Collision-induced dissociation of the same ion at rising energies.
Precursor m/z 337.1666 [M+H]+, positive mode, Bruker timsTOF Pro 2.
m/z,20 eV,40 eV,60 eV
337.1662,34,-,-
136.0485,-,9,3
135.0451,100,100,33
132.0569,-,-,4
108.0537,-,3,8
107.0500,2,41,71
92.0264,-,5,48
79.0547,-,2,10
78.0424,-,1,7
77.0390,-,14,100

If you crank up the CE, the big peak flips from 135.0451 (C8H7O2+) to 77.0390 (C6H5+).
- Annotated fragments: 135.0451 C8H7O2+; 107.0500 C7H7O+; 77.0390 C6H5+
- Predicted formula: C19H20N4O2
- Deduced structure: c1nc(C#N)ccc1N1CCCN(C(=O)c2cccc(OC)c2)CC1
